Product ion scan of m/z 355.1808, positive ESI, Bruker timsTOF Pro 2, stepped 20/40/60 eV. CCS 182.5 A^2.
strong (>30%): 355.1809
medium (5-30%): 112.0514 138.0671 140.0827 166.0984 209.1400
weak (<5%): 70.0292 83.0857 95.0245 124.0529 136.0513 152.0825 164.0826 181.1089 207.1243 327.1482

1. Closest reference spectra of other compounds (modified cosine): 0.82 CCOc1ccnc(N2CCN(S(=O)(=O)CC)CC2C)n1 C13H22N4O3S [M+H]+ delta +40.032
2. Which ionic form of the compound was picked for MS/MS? [M+H]+
3. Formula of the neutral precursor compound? C16H26N4O3S
4. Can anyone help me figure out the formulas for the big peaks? 327.1482 C14H23N4O3S+, 209.1400 C10H17N4O+, 166.0984 C8H12N3O+, 140.0827 C6H10N3O+, 138.0671 C6H8N3O+, 83.0857 C6H11+
5. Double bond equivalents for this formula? 6
6. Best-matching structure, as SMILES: CCOc1ccnc(N2CCN(S(=O)(=O)CC3CCCC3)CC2)n1
